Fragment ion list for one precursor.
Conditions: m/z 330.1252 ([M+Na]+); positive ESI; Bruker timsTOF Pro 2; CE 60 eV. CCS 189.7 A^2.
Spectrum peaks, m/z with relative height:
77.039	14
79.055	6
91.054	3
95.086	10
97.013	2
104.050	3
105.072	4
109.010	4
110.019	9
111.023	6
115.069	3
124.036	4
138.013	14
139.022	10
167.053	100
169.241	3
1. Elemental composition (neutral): C15H21N3O2S
2. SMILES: CCCc1cc(C(=O)NC(C)(C)c2noc(C)n2)sc1C
3. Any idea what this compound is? 5-methyl-N-[2-(5-methyl-1,2,4-oxadiazol-3-yl)propan-2-yl]-4-propylthiophene-2-carboxamide
